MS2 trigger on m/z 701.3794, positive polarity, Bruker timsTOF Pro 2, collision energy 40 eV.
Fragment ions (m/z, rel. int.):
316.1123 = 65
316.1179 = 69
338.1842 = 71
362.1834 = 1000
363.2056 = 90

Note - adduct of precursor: [2M+Na]+
From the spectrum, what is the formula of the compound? C20H25N3O2
Which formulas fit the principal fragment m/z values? 362.1834 C20H25N3NaO2+
